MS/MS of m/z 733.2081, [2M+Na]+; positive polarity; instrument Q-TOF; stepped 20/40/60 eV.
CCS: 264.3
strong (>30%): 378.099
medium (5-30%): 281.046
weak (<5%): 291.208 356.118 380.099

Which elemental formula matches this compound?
C16H21NO6S
Top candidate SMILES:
COc1ccc(S(=O)(=O)CC(C)C(=O)N2CCCC2C(=O)O)cc1
Name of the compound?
(2R)-1-[3-(4-methoxybenzenesulfonyl)-2-methylpropanoyl]pyrrolidine-2-carboxylic acid
